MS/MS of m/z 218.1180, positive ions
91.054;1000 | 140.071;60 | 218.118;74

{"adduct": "[M+H]+", "candidate_formulas": "C6H15N7S (-1.1 ppm), C13H15NO2 (+2.0 ppm), C10H16FNO3 (-3.2 ppm)", "formula": "C13H15NO2", "fragments": "140.071 C7H10NO2+, 91.054 C7H7+", "class": "Benzenoids > Benzene and substituted derivatives", "smiles": "CC(=O)C1CCC(=O)N1Cc1ccccc1", "instrument": "Orbitrap ID-X", "collision_energy": "NCE 20"}
